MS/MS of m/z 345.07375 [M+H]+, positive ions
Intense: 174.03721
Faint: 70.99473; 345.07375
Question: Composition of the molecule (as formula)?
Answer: C17H16N2O2S2
Question: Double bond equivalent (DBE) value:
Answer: 11
Question: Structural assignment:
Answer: Cc1ccc(S(=O)(=O)NCc2csc(-c3ccccc3)n2)cc1
Question: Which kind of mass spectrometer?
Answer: Orbitrap ID-X
Question: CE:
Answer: 30% (normalized)
